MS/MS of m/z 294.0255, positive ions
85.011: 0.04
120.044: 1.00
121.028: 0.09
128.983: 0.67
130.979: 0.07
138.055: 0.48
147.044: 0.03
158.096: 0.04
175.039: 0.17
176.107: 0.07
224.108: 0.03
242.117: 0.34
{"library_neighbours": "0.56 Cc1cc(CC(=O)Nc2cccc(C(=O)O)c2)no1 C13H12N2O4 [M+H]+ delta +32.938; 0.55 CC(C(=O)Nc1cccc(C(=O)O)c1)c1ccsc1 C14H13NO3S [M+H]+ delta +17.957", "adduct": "[M+H]+", "formula": "C13H11NO3S2", "fragments": "138.055 C7H8NO2+; 128.983 C5H5S2+; 121.028 C7H5O2+; 120.044 C7H6NO+; 85.011 C4H5S+", "rdbe": "9", "smiles": "O=C(CSc1cccs1)Nc1ccc(C(=O)O)cc1", "instrument": "Bruker timsTOF Pro 2", "collision_energy": "20 eV", "ccs": "166.5"}
